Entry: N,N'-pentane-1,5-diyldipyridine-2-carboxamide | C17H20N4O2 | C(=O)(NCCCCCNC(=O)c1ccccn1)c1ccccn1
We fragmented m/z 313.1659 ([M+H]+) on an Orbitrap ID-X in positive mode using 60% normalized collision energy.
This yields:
41.0384|6, 69.0695|28, 78.0334|18, 86.0960|7, 96.0440|100, 105.0443|14, 106.0283|14, 123.0548|7, 124.0389|70, 135.0549|27, 145.0757|2, 173.1072|4
